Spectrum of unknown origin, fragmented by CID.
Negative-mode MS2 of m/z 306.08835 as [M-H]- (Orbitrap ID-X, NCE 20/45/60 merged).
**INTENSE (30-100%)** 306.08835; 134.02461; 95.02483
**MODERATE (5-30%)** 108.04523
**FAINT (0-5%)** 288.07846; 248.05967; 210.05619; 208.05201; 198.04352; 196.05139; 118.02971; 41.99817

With [M-H]- as the ion type, we get M = 306.08835 + 1.0073 = 307.0956.
Of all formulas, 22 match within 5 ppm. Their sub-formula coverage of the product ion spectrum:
C17H13N3O3 -0.2 ppm, 100%
C8H15FN7O3P -0.6 ppm, 100%
C9H15ClFN7O2 -1.1 ppm, 100%
C9H17N5O5S +1.9 ppm, 100%
Tie-break: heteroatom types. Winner C17H13N3O3 (-0.2 ppm, RDBE 13); runner-up C9H17N5O5S needs more element kinds.
The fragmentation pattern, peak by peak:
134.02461 C7H4NO2-, loss of C10H8N2O
108.04523 C6H6NO-, loss of C11H6N2O2
95.02483 C4H3N2O-, loss of C13H9NO2
41.99817 CNO-, loss of C16H12N2O2; cyanate
Fragment-to-structure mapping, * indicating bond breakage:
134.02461 *C(=O)Nc1ccccc1O
108.04523 *Nc1ccccc1O
95.02483 *Oc1cnccn1
Note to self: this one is O=C(Nc1ccccc1O)c1cccc(Oc2cnccn2)c1, C17H13N3O3.
